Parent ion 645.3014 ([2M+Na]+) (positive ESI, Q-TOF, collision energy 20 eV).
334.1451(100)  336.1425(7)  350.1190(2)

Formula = C16H25NO3S
Fragments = 334.1451 C16H25NNaO3S+
